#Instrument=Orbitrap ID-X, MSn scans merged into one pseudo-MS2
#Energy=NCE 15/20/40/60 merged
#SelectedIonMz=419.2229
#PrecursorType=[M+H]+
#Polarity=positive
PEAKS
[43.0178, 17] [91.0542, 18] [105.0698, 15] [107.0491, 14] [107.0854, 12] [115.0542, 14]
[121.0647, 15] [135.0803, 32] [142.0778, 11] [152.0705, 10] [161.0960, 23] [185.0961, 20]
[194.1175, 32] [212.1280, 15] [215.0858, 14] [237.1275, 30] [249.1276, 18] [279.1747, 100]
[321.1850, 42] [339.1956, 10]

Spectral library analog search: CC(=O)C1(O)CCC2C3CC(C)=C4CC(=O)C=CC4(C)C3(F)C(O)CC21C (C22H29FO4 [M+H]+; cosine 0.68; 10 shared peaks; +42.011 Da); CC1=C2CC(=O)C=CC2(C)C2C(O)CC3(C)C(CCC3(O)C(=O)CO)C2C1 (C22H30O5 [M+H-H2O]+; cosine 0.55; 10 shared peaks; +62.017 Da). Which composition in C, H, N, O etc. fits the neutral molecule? C24H31FO5.
